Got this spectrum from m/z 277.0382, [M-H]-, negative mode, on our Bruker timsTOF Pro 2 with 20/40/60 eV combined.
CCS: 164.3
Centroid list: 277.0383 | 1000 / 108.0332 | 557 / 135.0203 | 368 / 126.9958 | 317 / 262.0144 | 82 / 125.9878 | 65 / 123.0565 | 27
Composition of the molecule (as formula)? C13H11ClN2O3. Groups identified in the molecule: amide; phenol; methoxy; benzene ring; pyridine; aryl chloride. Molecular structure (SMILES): COc1ncccc1NC(=O)c1ccc(O)c(Cl)c1.
